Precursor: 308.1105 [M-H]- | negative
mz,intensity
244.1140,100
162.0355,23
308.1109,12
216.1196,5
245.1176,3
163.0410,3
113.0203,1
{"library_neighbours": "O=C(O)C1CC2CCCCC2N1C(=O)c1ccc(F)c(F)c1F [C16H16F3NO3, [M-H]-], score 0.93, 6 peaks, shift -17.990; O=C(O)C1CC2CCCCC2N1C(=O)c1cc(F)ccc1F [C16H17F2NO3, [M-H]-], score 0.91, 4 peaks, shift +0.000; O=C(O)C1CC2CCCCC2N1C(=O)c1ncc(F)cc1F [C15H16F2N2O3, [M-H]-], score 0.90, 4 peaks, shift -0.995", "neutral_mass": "309.1176", "formula": "C16H17F2NO3", "precursor_ion": "C16H16F2NO3-", "rdbe": "8", "smiles": "O=C(O)C1CC2CCCCC2N1C(=O)c1cccc(F)c1F", "instrument": "Bruker timsTOF Pro 2", "collision_energy": "20 eV", "ccs": "179.6"}
